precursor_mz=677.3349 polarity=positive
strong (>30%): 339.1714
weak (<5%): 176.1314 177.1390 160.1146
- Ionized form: [2M+H]+
- Molecular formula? C20H22N2O3
- Identify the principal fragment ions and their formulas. 339.1714 C20H23N2O3+, 176.1314 C11H16N2+
- Rings/DBs: 11
- Write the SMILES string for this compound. O=C(Cc1ccc2c(c1)OCO2)N1CCCCCC1c1ccncc1
- MS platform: Bruker timsTOF Pro 2
- CE: 60 eV
- CCS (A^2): 254.1
